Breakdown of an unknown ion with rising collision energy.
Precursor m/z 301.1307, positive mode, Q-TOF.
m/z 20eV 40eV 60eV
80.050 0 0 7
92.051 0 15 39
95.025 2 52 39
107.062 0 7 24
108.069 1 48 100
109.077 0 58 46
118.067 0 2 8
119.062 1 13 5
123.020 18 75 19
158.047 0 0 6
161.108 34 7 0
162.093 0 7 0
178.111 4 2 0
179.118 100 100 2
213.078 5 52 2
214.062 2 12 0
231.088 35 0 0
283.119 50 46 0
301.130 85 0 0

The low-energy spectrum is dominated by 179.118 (C10H15N2O+), the high-energy spectrum by 108.069 (C6H8N2+).
Question: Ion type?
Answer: [M+H]+
Question: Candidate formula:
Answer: C15H16N4O3
Question: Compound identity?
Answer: N-[4-(2-methylpropanamido)phenyl]-6-oxo-1,6-dihydropyridazine-3-carboxamide
Question: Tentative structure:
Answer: CC(C)C(=O)Nc1ccc(NC(=O)c2ccc(=O)[nH]n2)cc1
